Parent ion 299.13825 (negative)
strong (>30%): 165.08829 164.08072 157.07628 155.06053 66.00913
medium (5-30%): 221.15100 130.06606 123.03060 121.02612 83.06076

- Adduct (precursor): [M-H]-
- Which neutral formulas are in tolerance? C17H23ClF2 (-0.4 ppm), C12H20F4N2O2 (-1.9 ppm), C12H21ClN6O (-3.4 ppm), C14H24ClF3O (-4.2 ppm); 15 CHNOPSFCl formulas within 5 ppm
- Molecular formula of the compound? C12H21ClN6O
- Resolved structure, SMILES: CCCCN(NC(C)=O)c1nc(Cl)nc(NC(C)C)n1
- Library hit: Acetic acid N'-butyl-N'-(4-chloro-6-isopropylamino-[1,3,5]triazin-2-yl)-hydrazide
- Instrument: Orbitrap ID-X
- CE: 60% (normalized)
